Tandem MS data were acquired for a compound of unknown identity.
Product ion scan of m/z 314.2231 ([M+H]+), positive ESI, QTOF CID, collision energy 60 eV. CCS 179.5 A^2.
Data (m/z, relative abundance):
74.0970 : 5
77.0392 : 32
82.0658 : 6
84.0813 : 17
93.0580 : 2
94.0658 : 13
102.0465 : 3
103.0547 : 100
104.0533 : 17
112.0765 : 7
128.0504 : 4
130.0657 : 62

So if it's [M+H]+, the molecule itself is 314.2231 - 1.0073 = 313.2158 Da.
11 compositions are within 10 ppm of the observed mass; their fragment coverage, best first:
C19H27N3O +1.3 ppm, 94%
C12H24FN9 +6.2 ppm, 66%
C16H31N3OS -9.5 ppm, 37%
In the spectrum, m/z 112.0765 is attributed to C6H10NO+ from C19H27N3O, which C12H24FN9 cannot reproduce.
Scoring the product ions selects C19H27N3O (mass error +1.3 ppm, RDBE 8).
What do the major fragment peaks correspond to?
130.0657 C9H8N+, loss of C10H20N2O
112.0765 C6H10NO+, loss of C13H18N2
103.0547 C8H7+, loss of C11H21N3O
94.0658 C6H8N+, loss of C13H20N2O
84.0813 C5H10N+, loss of C14H18N2O; tetrahydropyridinium (piperidine type)
82.0658 C5H8N+, loss of C14H20N2O
77.0392 C6H5+, loss of C13H23N3O; phenyl
Parts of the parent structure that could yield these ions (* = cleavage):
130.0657 *C(C)c1cccc(C#N)c1
103.0547 *c1cccc(C(*)C)c1
84.0813 *C1CCN(*)CC1
82.0658 *C1CCN(*)CC1
Identified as CCN(CC)C(=O)C1CCN(C(C)c2cccc(C#N)c2)CC1 (molecular formula C19H27N3O).
